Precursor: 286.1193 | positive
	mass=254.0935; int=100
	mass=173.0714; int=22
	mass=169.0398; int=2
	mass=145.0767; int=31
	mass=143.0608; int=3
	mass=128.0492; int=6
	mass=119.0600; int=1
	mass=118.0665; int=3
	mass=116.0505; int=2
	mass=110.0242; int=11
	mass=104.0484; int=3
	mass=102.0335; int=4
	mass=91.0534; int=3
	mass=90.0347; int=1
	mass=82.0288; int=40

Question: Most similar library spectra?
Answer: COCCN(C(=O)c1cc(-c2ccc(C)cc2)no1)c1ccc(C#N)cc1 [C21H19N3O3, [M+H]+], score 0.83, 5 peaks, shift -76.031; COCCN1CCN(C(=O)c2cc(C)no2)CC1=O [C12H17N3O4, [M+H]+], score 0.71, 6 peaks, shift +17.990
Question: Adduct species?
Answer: [M+H]+
Question: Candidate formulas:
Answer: C15H15N3O3 (+2.4 ppm), C14H20ClNO3 (-4.0 ppm), C10H15F4N3O2 (+7.0 ppm); 28 CHNOPSFCl formulas within 10 ppm
Question: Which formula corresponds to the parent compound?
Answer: C15H15N3O3
Question: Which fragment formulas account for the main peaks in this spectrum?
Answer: 254.0935 C14H12N3O2+, 173.0714 C10H9N2O+, 145.0767 C9H9N2+, 110.0242 C5H4NO2+, 82.0288 C4H4NO+
Question: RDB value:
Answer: 10
Question: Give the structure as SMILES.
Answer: COCCN(C(=O)c1cc(C)no1)c1ccc(C#N)cc1
Question: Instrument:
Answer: Bruker timsTOF Pro 2
Question: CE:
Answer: stepped 20/40/60 eV
Question: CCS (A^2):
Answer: 166.8
